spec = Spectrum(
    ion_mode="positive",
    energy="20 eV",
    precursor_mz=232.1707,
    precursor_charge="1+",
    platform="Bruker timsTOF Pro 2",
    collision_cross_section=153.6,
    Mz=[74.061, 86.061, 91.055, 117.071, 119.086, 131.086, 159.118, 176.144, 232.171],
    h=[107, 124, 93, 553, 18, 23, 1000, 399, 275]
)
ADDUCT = [M+H-H2O]+
FORMULA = C15H23NO2
SMILES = CCC(=O)NCC(C)(Cc1ccccc1)C(C)O
